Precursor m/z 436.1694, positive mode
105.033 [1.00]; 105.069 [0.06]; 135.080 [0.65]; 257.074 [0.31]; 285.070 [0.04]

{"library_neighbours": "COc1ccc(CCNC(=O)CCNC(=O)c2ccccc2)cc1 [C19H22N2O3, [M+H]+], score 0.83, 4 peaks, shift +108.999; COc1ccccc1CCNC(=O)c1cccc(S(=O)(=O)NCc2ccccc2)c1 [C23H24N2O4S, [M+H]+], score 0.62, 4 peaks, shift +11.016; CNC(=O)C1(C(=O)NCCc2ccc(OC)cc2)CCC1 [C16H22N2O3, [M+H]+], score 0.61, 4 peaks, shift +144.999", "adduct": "[M+H]+", "neutral_mass": "435.1617", "formula": "C24H25N3O3S", "precursor_ion": "C24H26N3O3S+", "fragments": "257.074 C14H13N2OS+; 135.080 C9H11O+; 105.069 C8H9+; 105.033 C7H5O+", "smiles": "COc1ccccc1CCNC(=O)C1CCCc2sc(NC(=O)c3ccccc3)nc21", "instrument": "Orbitrap ID-X", "collision_energy": "45% (normalized)"}
